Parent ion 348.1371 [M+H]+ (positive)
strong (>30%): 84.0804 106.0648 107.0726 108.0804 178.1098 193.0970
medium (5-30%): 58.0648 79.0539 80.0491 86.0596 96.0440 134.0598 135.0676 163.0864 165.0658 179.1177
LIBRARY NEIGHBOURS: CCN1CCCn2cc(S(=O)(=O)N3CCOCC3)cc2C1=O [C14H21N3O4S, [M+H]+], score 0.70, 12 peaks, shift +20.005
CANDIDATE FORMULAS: C17H21N3O3S (-1.6 ppm), C14H19F2N3O5 (+1.6 ppm), C10H21N9OS2 (-3.5 ppm); 37 CHNOPSFCl formulas within 5 ppm
FORMULA: C17H21N3O3S
FRAGMENTS: 178.1098 C10H14N2O+, 108.0804 C7H10N+, 107.0726 C7H9N+, 106.0648 C7H8N+, 84.0804 C5H10N+
RDBE: 9
GROUPS: lactam, aniline nitrogen, sulfonamide, benzene ring
SMILES: c1c(S(=O)(=O)Nc2cccc(C)c2)cn2c1C(=O)N(CC)CCC2
NAME: 2-ETHYL-N-(3-METHYLPHENYL)-1-OXO-1H,2H,3H,4H,5H-PYRROLO[1,2-A][1,4]DIAZEPINE-8-SULFONAMIDE
INSTRUMENT: Orbitrap ID-X
COLLISION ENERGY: NCE 60%
